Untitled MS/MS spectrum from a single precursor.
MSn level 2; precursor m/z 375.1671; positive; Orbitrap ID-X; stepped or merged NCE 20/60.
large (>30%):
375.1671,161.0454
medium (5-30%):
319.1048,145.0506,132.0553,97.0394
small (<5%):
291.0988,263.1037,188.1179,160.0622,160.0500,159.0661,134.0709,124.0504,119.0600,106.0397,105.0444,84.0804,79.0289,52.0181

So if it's [M+H]+, the molecule itself is 375.1671 - 1.0073 = 374.1598 Da.
Within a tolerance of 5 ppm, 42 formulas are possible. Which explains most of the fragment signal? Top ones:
C11H22N10O3S +0.3 ppm, 98%
C19H18N8O -1.4 ppm, 99%
C18H22N4O5 +2.1 ppm, 92%
C16H24F2N4O2S +2.7 ppm, 92%
C16H19FN8O2 -4.5 ppm, 93%
Consensus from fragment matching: C19H18N8O (-1.4 ppm error, RDBE 15).
Peak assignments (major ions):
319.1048 C15H11N8O+, loss of C4H8
132.0553 C7H6N3+, loss of C12H13N5O
Assign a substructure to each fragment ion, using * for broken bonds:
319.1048 *n1ncc2c(-c3nc(-c4cnc5cnccn45)no3)cc(C)nc21
132.0553 *c1cc(C)nc2c1cnn2*
Best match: CCC(C)n1ncc2c(-c3nc(-c4cnc5cnccn45)no3)cc(C)nc21 [C19H18N8O]
